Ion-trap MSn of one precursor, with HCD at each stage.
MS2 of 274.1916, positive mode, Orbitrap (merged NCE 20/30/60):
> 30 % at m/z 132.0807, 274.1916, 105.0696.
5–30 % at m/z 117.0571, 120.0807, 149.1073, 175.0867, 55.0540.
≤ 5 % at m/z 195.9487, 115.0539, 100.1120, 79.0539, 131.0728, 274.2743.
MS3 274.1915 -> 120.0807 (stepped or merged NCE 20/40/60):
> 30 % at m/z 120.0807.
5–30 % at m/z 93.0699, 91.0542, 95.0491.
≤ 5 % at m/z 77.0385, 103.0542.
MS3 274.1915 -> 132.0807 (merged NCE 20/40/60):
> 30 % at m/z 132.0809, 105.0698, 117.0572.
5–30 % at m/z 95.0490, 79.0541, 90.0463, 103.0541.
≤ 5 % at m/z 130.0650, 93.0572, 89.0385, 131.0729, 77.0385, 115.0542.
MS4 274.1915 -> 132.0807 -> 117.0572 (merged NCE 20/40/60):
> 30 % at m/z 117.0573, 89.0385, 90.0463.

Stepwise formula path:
C16H24N3O+ -(C8H14N2O)-> C8H10N+
C16H24N3O+ -(C7H14N2O)-> C9H10N+ -(CH3)-> C8H7N+
Precursor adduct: [M+H]+. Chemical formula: C16H23N3O. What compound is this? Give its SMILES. O=C(NCc1ccc2c(c1)CNC2)NC1CCCCC1. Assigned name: 1-cyclohexyl-3-[(2,3-dihydro-1H-isoindol-5-yl)methyl]urea.
